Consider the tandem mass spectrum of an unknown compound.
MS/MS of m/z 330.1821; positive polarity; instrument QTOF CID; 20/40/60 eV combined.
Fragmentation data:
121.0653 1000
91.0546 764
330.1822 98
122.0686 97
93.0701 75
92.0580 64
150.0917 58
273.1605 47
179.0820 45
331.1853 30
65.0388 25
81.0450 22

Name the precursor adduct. [M+H]+. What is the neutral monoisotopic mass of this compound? 329.1739. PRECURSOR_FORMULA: C18H24N3O3+. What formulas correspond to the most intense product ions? 179.0820 C9H11N2O2+, 150.0917 C9H12NO+, 121.0653 C8H9O+, 93.0701 C7H9+, 91.0546 C7H7+. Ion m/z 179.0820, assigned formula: C9H11N2O2+. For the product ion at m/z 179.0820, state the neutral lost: C9H13NO. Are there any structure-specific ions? 91.0546 = benzyl/tropylium. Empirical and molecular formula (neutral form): C18H23N3O3. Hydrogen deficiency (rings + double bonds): 9. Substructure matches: amide; methoxy; benzene ring; pyrazole. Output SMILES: COc1ccccc1CN(C)C(=O)C1CCCOC1c1cn[nH]c1.
